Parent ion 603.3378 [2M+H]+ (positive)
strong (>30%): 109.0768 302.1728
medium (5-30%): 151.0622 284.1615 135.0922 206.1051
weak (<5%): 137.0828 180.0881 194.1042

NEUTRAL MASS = 301.1651
FORMULA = C14H19N7O
FRAGMENTS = 302.1728 C14H20N7O+; 151.0622 C6H7N4O+; 109.0768 C6H9N2+
SMILES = Cn1ncc2c1CCCN(C(=O)c1nc3n(n1)CCCN3)C2
INSTRUMENT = Bruker timsTOF Pro 2
COLLISION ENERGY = 60 eV
CCS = 231.8
